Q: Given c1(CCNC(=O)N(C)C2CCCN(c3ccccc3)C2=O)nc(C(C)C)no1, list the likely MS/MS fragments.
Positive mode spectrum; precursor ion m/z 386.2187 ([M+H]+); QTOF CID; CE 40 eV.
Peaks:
30-100%: 84.081	155.082 | 5-30%: 113.035	127.051	139.087	167.083	182.093	293.161 | 0-5%: 112.076	170.094	183.077	251.115
